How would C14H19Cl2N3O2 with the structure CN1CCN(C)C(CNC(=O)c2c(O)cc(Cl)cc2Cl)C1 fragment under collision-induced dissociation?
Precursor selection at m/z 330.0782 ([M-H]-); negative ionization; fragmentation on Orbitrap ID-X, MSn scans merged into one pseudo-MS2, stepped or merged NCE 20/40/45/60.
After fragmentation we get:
# ++ (5-30%)
61.0083; 89.0033 [C6HO-]; 124.9800 [C6H2ClO-]
# +++ (30-100%)
160.9566 [C6H3Cl2O-]; 330.0776 [C14H18Cl2N3O2-]
